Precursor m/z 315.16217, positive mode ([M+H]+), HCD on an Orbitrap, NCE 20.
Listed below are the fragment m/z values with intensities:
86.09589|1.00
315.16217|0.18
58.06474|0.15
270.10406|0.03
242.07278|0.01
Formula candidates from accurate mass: C19H23ClN2 (-0.3 ppm), C16H26O4S (-0.9 ppm), C17H19FN4O (+1.9 ppm), C9H26N6O2S2 (-3.1 ppm), C17H27FS2 (+3.4 ppm); 15 CHNOPSFCl formulas within 5 ppm. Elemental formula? C19H23ClN2. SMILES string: C(CCN1c2ccccc2CCc2ccc(Cl)cc21)N(C)C. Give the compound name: clomipramine.
